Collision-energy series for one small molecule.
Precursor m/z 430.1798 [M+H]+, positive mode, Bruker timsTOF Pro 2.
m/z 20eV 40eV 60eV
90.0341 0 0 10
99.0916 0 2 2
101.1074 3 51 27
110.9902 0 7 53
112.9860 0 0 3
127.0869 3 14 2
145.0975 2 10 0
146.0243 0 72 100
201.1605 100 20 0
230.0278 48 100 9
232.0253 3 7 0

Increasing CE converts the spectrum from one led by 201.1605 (C10H21N2O2+) to one led by 146.0243 (C8H4NO2+).
1. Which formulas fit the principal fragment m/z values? 230.0278 C12H8NO2S+, 201.1605 C10H21N2O2+, 146.0243 C8H4NO2+, 127.0869 C6H11N2O+, 110.9902 C5H3OS+, 101.1074 C5H13N2+
2. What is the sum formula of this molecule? C22H27N3O4S
3. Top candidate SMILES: CC(C)COC(=O)N1CCCN(C(=O)c2ccccc2NC(=O)c2cccs2)CC1
